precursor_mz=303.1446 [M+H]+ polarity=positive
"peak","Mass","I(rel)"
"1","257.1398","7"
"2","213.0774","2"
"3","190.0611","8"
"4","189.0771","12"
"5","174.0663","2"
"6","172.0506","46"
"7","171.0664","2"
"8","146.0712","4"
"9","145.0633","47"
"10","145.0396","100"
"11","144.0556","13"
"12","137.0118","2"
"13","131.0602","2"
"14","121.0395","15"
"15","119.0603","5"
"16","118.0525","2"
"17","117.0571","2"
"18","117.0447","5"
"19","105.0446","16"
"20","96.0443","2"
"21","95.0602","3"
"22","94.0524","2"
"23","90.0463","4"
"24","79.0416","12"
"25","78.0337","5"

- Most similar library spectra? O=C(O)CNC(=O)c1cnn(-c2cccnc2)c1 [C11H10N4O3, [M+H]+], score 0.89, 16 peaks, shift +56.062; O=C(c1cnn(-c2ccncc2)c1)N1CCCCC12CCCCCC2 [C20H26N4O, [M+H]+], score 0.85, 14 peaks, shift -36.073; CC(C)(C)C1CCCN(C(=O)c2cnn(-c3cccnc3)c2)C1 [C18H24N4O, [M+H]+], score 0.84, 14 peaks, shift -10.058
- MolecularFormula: C15H18N4O3
- Which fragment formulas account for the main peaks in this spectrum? 172.0506 C9H6N3O+; 145.0633 C8H7N3+; 144.0556 C8H6N3+
- Moieties: carboxylic acid, amide, pyridine, pyrazole
- Assigned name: (2S,3S)-3-methyl-2-{[1-(pyridin-3-yl)-1H-pyrazol-4-yl]formamido}pentanoic acid
- Proposed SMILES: CCC(C)C(NC(=O)c1cnn(-c2cccnc2)c1)C(=O)O
- Instrument: Orbitrap ID-X
- CE: 60% (normalized)
